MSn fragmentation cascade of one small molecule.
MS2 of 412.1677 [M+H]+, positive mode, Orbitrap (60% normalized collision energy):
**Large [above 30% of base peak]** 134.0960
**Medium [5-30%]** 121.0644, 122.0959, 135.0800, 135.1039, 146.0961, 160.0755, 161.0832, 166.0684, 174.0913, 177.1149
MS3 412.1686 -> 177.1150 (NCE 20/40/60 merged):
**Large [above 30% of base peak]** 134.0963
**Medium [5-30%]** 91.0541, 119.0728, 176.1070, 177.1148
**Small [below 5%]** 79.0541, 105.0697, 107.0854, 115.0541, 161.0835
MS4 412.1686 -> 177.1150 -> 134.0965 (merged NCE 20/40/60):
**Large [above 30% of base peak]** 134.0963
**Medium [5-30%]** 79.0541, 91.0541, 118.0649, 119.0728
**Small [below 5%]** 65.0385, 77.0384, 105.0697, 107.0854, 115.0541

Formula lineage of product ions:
C22H26N3O3S+ -(C11H11N2O2S)-> C11H15NO+ -(C2H3O)-> C9H12N+
Formula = C22H25N3O3S
Smiles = Cc1cc(C)c(NC(=O)CSc2nnc(COc3c(C)cccc3C)o2)c(C)c1
